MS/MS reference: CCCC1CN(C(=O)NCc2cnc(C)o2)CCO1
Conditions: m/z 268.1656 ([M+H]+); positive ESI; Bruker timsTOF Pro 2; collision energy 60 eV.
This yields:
m/z,intensidad,asignación
70.0305,0.64,C3H4NO+
72.0456,0.04,C3H6NO+
79.0303,0.37,C4H3N2+
80.0512,0.02,C5H6N+
81.0440,0.04,C4H5N2+
82.0663,0.03,C5H8N+
84.0448,0.08,C4H6NO+
86.0975,0.02,C5H12N+
88.0409,0.08,C3H6NO2+
95.0627,0.07,
96.0446,0.12,C5H6NO+
97.0405,1.00,C4H5N2O+
97.0529,0.57,C5H7NO+
98.0246,0.02,C4H4NO2+
109.0409,0.02,C5H5N2O+
139.0506,0.53,C6H7N2O2+
